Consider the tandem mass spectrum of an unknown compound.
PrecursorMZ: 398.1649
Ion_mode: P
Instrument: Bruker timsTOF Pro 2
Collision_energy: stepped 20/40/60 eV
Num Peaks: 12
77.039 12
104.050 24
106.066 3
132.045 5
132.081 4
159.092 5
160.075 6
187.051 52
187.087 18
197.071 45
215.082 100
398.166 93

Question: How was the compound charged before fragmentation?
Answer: [M+H]+
Question: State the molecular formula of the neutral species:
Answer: C20H23N5O2S
Question: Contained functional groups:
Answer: amide, aniline nitrogen, benzene ring, piperazine, pyrazole, thiazole
Question: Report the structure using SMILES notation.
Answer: CCOc1cn(-c2ccccc2)nc1C(=O)N1CCN(c2nc(C)cs2)CC1
